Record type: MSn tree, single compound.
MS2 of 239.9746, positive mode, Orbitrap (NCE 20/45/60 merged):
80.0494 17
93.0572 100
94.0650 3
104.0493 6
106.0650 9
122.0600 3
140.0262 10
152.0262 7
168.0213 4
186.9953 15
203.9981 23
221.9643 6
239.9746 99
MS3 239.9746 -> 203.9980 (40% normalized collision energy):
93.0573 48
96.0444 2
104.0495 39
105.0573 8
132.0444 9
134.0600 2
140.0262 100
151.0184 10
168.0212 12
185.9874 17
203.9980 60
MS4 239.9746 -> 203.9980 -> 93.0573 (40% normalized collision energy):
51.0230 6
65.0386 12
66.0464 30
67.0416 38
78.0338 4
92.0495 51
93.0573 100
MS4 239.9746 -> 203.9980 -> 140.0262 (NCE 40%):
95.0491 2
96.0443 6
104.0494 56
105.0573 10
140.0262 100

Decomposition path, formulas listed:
C8H9Cl3NO+ -(ClH)-> C8H8Cl2NO+ -(C2HCl2O)-> C6H7N+
C8H9Cl3NO+ -(ClH)-> C8H8Cl2NO+ -(CHClO)-> C7H7ClN+
1. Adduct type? [M+H]+
2. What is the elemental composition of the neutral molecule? C8H8Cl3NO
3. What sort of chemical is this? Pyridines and derivatives
4. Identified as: PETCM
5. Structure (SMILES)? OC(Cc1ccncc1)C(Cl)(Cl)Cl
